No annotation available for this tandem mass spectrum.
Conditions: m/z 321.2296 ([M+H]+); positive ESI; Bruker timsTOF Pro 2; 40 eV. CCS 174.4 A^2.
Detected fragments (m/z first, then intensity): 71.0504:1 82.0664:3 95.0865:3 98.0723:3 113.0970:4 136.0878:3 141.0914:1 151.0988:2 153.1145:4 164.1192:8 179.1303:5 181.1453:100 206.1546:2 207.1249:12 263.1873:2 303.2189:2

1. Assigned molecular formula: C17H28N4O2
2. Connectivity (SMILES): CCC1OCCCC1C(=O)N1CCC(c2nncn2CC)CC1
